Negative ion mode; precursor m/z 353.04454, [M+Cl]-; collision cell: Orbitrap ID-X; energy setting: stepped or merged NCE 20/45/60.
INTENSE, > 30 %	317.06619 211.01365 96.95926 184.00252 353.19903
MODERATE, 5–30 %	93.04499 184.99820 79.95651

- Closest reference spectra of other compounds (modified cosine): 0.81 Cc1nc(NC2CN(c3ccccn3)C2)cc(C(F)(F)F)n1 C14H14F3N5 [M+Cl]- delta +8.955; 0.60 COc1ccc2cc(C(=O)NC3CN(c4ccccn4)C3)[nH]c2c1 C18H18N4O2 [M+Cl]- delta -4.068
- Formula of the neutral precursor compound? C15H12F2N4S
- Can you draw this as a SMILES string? n1c(NC2CN(c3ccccn3)C2)sc2cc(F)cc(F)c12
- What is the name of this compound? 4,6-difluoro-N-[1-(pyridin-2-yl)azetidin-3-yl]-1,3-benzothiazol-2-amine
